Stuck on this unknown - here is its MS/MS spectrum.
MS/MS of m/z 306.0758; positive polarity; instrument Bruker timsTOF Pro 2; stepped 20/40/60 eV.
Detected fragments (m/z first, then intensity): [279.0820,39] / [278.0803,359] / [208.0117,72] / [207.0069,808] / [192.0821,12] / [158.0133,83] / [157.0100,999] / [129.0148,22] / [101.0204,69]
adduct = [M+H-NH3]+
formula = C13H14F4N2O3
smiles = NC(=O)C(NC(=O)c1c(F)cc(OC(F)F)cc1F)C(C)C
